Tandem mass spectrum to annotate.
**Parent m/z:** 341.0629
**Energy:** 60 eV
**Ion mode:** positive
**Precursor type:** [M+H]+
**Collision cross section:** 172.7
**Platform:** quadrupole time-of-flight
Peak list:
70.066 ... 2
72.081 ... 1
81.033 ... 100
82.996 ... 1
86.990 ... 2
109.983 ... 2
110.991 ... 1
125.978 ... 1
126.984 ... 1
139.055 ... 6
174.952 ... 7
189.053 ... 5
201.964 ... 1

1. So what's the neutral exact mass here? 340.0551
2. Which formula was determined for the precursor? C14H17N2O4S2+
3. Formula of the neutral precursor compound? C14H16N2O4S2
4. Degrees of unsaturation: 8
5. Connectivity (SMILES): O=C(NCc1ccco1)c1sccc1S(=O)(=O)N1CCCC1
